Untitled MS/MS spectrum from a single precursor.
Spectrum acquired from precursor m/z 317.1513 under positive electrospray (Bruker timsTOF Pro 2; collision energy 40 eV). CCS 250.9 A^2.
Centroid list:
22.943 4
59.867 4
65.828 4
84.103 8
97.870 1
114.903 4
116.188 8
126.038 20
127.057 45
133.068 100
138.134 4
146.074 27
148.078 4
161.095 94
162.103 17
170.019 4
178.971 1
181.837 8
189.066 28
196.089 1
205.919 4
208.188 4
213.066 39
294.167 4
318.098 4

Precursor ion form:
[M+H]+
What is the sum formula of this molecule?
C17H20N2O4
Structure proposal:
Cc1onc(CO)c1C(=O)NC1CC(C)(C)Oc2ccccc21
What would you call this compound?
N-(2,2-dimethyl-3,4-dihydro-2H-1-benzopyran-4-yl)-3-(hydroxymethyl)-5-methyl-1,2-oxazole-4-carboxamide
